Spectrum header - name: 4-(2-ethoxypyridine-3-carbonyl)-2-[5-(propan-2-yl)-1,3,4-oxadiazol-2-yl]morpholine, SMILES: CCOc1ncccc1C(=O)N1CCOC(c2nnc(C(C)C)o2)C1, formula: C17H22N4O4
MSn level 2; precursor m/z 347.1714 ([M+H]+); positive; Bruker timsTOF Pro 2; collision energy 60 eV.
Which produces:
30-100%: 94.0289 [C5H4NO+] / 122.0239 [C6H4NO2+]
5-30%: 66.0337 [C4H4N+] / 78.0337 [C5H4N+] / 113.0712 [C5H9N2O+] / 124.0398 [C6H6NO2+] / 150.0559 [C8H8NO2+]
0-5%: 80.0493 [C5H6N+]
Collision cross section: 180.7
